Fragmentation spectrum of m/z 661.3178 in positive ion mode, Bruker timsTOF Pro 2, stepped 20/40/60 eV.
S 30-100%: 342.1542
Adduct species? [2M+Na]+. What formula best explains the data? C15H21N5O3. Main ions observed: 342.1542 C15H21N5NaO3+.
